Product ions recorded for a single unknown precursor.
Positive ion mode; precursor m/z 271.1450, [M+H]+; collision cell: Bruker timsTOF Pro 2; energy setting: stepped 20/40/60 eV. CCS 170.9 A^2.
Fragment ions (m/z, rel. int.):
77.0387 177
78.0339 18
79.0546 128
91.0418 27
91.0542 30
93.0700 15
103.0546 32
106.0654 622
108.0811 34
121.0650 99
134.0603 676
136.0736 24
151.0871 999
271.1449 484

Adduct [M+H]+ -> M = 271.1450 - 1.0073 = 270.1377 Da
Candidate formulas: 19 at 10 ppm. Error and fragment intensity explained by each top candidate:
C13H19FN2O3 -0.9 ppm, 99%
C16H18N2O2 +3.3 ppm, 99%
C9H15FN8O +9.0 ppm, 99%
C13H22N2O2S -9.2 ppm, 99%
Parsimony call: C16H18N2O2 (+3.3 ppm, RDBE 9) beats C13H19FN2O3, which covers the fragments equally but needs more heteroatom kinds.
Fragment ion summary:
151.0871 C8H11N2O+, loss of C8H8O
134.0603 C8H8NO+, loss of C8H11NO
121.0650 C8H9O+, loss of C8H10N2O
108.0811 C7H10N+, loss of C9H9NO2
106.0654 C7H8N+, loss of C9H11NO2
79.0546 C6H7+, loss of C10H12N2O2
77.0387 C6H5+, loss of C10H14N2O2
Structure: Cc1ccc(C(=O)NC2CCCc3occc32)c(C)n1 (C16H18N2O2).
